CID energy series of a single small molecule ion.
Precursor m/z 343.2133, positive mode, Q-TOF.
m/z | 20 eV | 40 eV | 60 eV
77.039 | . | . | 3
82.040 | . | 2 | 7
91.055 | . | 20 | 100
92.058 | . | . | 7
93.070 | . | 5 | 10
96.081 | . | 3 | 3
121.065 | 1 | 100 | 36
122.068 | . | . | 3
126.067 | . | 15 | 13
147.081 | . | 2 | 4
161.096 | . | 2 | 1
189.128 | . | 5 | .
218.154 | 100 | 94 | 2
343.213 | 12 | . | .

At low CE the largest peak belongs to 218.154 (C14H20NO+); by high CE, 91.055 (C7H7+) is largest.
ADDUCT	[M+H]+
FRAGMENTS	218.154 C14H20NO+, 126.067 C5H8N3O+, 121.065 C8H9O+, 93.070 C7H9+, 91.055 C7H7+
FORMULA	C19H26N4O2
SMILES	COc1ccccc1C1CCC(C)CN1Cc1nnc2n1CCOC2
